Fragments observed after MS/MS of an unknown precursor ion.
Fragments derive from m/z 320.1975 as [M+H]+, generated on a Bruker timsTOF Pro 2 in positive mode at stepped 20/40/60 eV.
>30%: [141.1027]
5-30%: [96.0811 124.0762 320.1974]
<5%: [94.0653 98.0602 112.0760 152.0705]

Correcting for [M+H]+, the parent compound comes out at 320.1975 - 1.0073 = 319.1902 Da.
Taking C17H25N3O3 from the 16 candidates at 10 ppm (+2.0 ppm error, RDBE 7).
Main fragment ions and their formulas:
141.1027 C7H13N2O+, loss of C10H13NO2
124.0762 C7H10NO+, loss of C10H16N2O2
96.0811 C6H10N+, loss of C11H16N2O3
Suggested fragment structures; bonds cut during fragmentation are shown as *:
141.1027 *C(C)N1CCC(C(N)=O)C1
96.0811 *C1CCN(C(*)C)C1
The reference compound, COc1ccc(CCNC(=O)C(C)N2CCC(C(N)=O)C2)cc1, has the formula C17H25N3O3.
